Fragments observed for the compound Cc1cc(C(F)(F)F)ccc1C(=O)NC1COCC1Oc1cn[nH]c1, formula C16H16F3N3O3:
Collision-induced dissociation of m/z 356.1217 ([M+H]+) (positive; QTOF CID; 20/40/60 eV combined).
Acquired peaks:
- tall: 159.0425 [C8H6F3+], 187.0377 [C9H6F3O+]
- medium: 109.0454, 356.1230 [C16H17F3N3O3+]
- short: 119.0297 [C8H4F+], 139.0362, 256.0953 [C13H13F3NO+], 338.1124 [C16H15F3N3O2+]
